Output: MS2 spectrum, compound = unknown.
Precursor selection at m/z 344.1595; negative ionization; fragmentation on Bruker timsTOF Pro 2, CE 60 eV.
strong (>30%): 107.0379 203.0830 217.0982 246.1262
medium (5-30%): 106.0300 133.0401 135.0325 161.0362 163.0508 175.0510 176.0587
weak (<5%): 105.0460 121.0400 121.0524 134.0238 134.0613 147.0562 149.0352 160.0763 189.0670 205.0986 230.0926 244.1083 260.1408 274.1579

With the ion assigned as [M-H]-, the free molecule has mass 344.1595 + 1.0073 = 345.1668.
Elemental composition C16H22F3N3O2 (+1.1 ppm, RDBE 6), picked from 47 formulas within 10 ppm.
MS2 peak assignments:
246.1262 C13H16N3O2-, loss of C3H5F3
217.0982 C12H13N2O2-, loss of C4H8F3N
203.0830 C11H11N2O2-, loss of C5H10F3N
176.0587 C9H8N2O2-, loss of C7H13F3N
107.0379 C6H5NO-, loss of C10H16F3N2O
Fragment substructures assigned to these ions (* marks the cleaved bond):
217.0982 *CC1CCN(C(=O)c2c[nH]c(=O)cc2C)C1
203.0830 *C1CCN(C(=O)c2c[nH]c(=O)cc2C)C1
107.0379 *c1c[nH]c(=O)cc1C
Name: 5-(3-{[ethyl(2,2,2-trifluoroethyl)amino]methyl}pyrrolidine-1-carbonyl)-4-methyl-1,2-dihydropyridin-2-one; Formula: C16H22F3N3O2; SMILES: CCN(CC1CCN(C(=O)c2c[nH]c(=O)cc2C)C1)CC(F)(F)F
